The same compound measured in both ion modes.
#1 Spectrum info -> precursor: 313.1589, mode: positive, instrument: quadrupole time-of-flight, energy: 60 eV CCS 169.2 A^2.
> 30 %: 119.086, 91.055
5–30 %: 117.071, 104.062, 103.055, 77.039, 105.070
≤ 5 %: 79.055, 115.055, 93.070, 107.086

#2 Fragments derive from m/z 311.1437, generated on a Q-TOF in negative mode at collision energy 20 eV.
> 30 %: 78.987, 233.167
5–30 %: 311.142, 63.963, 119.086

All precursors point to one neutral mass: 312.1516 from 313.1589 as [M+H]+, 312.1510 from 311.1437 as [M-H]-.
{"formula": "C15H24N2O3S", "fragments": "from the [M+H]+ precursor, 119.086 C9H11+; 117.071 C9H9+; 104.062 C8H8+; 103.055 C8H7+; 91.055 C7H7+", "smiles": "Cc1ccc(CC(C)NC(=O)CN(C)S(C)(=O)=O)c(C)c1"}
